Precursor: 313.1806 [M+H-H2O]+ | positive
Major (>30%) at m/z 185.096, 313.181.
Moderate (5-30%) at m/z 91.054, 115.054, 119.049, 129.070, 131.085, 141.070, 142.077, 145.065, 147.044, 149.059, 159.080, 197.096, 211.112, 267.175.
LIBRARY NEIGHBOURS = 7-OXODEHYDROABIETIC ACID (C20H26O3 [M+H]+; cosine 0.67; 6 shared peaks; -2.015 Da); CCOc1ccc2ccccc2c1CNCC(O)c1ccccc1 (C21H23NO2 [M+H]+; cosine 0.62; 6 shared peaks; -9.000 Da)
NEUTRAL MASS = 330.1831
CANDIDATE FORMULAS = C15H29F3O2S (-0.4 ppm), C13H23F5N4 (-1.2 ppm), C12H28ClFN4O3 (+1.5 ppm), C20H26O4 (+2.4 ppm), C10H27FN6O3S (-3.2 ppm); 17 CHNOPSFCl formulas within 5 ppm
FORMULA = C20H26O4
FRAGMENTS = 185.096 C13H13O+, 147.044 C9H7O2+, 91.054 C7H7+
CLASS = Diterpenoids
NAME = 15-Hydroxy-7-oxodehydroabietic acid
SMILES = c12cc(C(C)(C)O)ccc1C1(C)CCCC(C)(C(=O)O)C1CC2=O
INSTRUMENT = Orbitrap ID-X
COLLISION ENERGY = NCE 20/30/60 merged
